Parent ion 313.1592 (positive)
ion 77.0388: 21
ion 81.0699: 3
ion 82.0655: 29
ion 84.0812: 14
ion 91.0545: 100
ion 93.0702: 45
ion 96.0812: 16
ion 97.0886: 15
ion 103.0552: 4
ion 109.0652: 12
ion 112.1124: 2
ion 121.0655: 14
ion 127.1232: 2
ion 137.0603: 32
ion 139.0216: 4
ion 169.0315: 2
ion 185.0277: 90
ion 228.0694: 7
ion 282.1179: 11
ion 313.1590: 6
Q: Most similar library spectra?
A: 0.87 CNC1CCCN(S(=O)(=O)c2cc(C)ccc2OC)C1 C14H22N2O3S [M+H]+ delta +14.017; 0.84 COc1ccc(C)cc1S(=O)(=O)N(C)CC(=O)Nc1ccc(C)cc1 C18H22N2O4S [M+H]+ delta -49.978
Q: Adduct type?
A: [M+H]+
Q: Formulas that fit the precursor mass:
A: C12H25FN2O4S (+0.1 ppm), C15H24N2O3S (+3.7 ppm), C16H25O4P (+9.2 ppm); 35 CHNOPSFCl formulas within 10 ppm
Q: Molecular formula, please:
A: C15H24N2O3S
Q: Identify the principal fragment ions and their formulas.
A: 185.0277 C8H9O3S+; 121.0655 C8H9O+; 97.0886 C6H11N+; 96.0812 C6H10N+; 93.0702 C7H9+; 91.0545 C7H7+; 82.0655 C5H8N+; 77.0388 C6H5+
Q: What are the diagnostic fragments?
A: 84.0812 = tetrahydropyridinium (piperidine type), 77.0388 = phenyl
Q: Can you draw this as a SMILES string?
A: CNCC1CCCN(S(=O)(=O)c2cc(C)ccc2OC)C1
Q: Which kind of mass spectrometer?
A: Bruker timsTOF Pro 2
Q: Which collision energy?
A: 40 eV
